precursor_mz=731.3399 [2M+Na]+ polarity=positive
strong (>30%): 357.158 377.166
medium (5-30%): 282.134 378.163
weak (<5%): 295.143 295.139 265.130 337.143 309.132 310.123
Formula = C18H24F2N2O3
Smiles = FC(F)Oc1ccc(CNC(=O)N2CC3(CCCC3)C2)cc1OCC
Instrument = Bruker timsTOF Pro 2
Collision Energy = 60 eV
Ccs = 264.4
